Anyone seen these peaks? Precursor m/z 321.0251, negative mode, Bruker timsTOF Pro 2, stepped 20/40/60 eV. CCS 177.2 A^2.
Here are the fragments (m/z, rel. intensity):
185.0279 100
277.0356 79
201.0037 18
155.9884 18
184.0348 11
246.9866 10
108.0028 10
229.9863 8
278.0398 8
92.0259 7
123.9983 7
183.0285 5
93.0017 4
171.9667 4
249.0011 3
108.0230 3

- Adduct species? [M-H]-
- Which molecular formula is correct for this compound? C15H14O4S2
- Functional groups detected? carboxylic acid, benzene ring
- Structure, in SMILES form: CCS(=O)(=O)c1ccc(Sc2ccccc2C(=O)O)cc1
- Proper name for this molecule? 2-{[4-(ethanesulfonyl)phenyl]sulfanyl}benzoic acid
